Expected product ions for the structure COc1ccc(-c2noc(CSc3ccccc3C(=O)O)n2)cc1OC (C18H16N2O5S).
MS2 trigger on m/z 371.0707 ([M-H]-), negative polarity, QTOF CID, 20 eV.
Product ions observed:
109.0120 = 100 "C6H5S-"; 164.0175 = 8; 219.0773 = 19 "C11H11N2O3-"
327.0818 = 45 "C17H15N2O3S-"; 371.0724 = 4 "C18H15N2O5S-"
Collision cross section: 191.2
